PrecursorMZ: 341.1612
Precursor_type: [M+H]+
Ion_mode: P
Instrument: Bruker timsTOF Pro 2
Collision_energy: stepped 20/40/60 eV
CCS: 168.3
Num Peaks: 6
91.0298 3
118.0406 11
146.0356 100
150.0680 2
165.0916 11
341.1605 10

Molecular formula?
C18H20N4O3
Please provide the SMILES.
COc1ccc(CCN(C)C(=O)c2cnn3cccnc23)cc1OC
